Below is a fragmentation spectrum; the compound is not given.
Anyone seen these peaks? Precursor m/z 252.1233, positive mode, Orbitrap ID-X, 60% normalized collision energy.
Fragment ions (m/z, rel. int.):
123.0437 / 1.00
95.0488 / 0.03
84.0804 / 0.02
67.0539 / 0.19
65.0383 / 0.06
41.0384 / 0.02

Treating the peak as [M+H]+ leaves a neutral of 252.1233 - 1.0073 = 251.1160 Da.
Accurate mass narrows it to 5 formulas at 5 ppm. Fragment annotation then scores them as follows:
C13H17NO4 +1.1 ppm, 100%
C11H19F2NOS +1.9 ppm, 24%
C10H18FNO5 -3.5 ppm, 17%
C14H13N5 -4.3 ppm, 22%
C8H18ClN5O2 +4.5 ppm, 17%
No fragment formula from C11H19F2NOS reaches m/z 123.0437, yet C13H17NO4 explains it as C7H7O2+.
With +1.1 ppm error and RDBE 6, C13H17NO4 fits the fragments better than the alternatives.
Explained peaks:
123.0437 C7H7O2+, loss of C6H11NO2
67.0539 C5H7+, loss of C8H11NO4
65.0383 C5H5+, loss of C8H13NO4
Hit: 1-(3,5-dimethylfuran-2-carbonyl)-3-methylpyrrolidine-3-carboxylic acid, C13H17NO4, O=C(O)C1(C)CCN(C(=O)c2oc(C)cc2C)C1
No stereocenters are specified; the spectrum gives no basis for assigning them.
